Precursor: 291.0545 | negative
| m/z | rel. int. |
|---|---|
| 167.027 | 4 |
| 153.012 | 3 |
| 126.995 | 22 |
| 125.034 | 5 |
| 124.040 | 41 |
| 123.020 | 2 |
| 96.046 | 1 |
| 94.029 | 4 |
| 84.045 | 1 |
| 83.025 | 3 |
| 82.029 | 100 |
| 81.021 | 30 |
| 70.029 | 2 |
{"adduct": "[M-H]-", "candidate_formulas": "C14H13ClN2O3 (+1.0 ppm), C8H16F3N2O2PS (-1.5 ppm), C15H8N4O3 (+7.3 ppm); 61 CHNOPSFCl formulas within 10 ppm", "formula": "C14H13ClN2O3", "precursor_ion": "C14H12ClN2O3-", "smiles": "c1cc(Cl)cc2c1OCC(C(=O)Nc1cnoc1C)C2", "name": "6-chloro-N-(5-methyl-1,2-oxazol-4-yl)-3,4-dihydro-2H-1-benzopyran-3-carboxamide", "instrument": "Bruker timsTOF Pro 2", "collision_energy": "60 eV", "ccs": "188.7"}
